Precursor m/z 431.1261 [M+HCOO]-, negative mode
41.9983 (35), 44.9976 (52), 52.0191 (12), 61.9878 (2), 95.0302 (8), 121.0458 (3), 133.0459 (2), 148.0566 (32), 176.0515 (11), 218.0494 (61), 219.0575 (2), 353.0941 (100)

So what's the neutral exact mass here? 386.1278. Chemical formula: C20H19FN2O5. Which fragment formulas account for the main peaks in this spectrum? 353.0941 C19H14FN2O4-, 218.0494 C11H7FN2O2-, 148.0566 C9H7FN-, 44.9976 CHO2-, 41.9983 CNO-. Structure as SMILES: COC(=O)N1CCc2ccc(F)cc2C1C(=O)NCc1ccc2c(c1)OCO2. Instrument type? Orbitrap ID-X, MSn scans merged into one pseudo-MS2. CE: NCE 15/20/40/60 merged.
